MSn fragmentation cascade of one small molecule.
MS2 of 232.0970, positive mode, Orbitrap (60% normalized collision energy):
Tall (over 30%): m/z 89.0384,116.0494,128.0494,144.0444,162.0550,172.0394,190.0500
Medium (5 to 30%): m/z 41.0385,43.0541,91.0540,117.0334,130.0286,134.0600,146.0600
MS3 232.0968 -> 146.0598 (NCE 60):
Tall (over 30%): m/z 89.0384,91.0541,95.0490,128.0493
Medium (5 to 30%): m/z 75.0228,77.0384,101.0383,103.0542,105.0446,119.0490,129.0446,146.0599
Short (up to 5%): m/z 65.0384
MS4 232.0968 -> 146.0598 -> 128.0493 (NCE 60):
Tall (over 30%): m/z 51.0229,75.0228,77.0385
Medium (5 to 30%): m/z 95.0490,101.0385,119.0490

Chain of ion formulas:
C13H14NO3+ -(C4H6O2)-> C9H8NO+ -(H2O)-> C9H6N+
What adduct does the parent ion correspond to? [M+H]+. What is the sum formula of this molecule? C13H13NO3. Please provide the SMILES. CC(C)n1cc(C(=O)O)c2ccccc2c1=O.
